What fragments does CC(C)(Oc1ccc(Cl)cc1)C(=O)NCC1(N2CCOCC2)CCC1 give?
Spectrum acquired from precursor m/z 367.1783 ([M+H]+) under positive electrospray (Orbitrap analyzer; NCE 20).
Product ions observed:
140.107 <4>
153.115 <5>
154.122 <2>
240.183 <17>
280.110 <5>
367.178 <100>
